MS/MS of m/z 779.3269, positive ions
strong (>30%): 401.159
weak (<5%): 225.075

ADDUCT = [2M+Na]+
FORMULA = C21H22N4O3
NAME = N-(6-ethoxy-3,4-dihydro-2H-1-benzopyran-4-yl)-1-(4-methylphenyl)-1H-1,2,3-triazole-4-carboxamide
SMILES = CCOc1ccc2c(c1)C(NC(=O)c1cn(-c3ccc(C)cc3)nn1)CCO2
INSTRUMENT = Bruker timsTOF Pro 2
COLLISION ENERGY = 40 eV
CCS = 270.9
